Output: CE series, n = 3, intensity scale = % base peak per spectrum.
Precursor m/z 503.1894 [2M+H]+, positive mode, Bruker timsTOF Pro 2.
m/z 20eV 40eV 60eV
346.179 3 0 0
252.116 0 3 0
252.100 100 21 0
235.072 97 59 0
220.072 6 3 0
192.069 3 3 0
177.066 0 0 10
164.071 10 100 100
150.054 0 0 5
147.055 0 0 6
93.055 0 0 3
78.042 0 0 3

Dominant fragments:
164.071 C9H10NO2+
Q: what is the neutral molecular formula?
C11H13N3O4
SMILES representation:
COC(=O)c1cccc(NCC(=O)NC(N)=O)c1
